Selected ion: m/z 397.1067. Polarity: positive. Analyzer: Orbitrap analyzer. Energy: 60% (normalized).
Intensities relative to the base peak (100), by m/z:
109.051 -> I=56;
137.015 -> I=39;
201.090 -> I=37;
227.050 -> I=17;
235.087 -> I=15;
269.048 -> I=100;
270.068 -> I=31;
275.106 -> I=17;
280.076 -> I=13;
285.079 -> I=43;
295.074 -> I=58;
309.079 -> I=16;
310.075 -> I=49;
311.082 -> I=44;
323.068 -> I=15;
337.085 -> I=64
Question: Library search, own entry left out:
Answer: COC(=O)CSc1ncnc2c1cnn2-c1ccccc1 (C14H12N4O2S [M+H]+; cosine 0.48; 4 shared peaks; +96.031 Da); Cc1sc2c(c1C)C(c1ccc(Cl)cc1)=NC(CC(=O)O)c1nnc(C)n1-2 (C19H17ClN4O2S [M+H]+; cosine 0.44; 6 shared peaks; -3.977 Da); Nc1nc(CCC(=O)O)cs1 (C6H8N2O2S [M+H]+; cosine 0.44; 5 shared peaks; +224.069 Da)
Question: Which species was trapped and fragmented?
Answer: [M+H]+
Question: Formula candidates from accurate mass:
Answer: C20H17ClN4O3 (+1.3 ppm), C12H21ClN6O5S (+2.9 ppm), C14H27ClF2O4S2 (-3.3 ppm); 99 CHNOPSFCl formulas within 5 ppm
Question: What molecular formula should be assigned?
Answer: C20H17ClN4O3
Question: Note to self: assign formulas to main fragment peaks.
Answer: 337.085 C18H14ClN4O+; 310.075 C17H13ClN3O+; 295.074 C16H12ClN4+
Question: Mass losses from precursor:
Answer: C2H4O2 (acetic acid) to 337.085
Question: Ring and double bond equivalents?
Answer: 14
Question: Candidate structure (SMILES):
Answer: COc1ccc2c(c1)C(c1ccc(Cl)cc1)=NC(CC(=O)O)c1nnc(C)n1-2
Question: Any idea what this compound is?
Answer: I-BET762 carboxylic acid
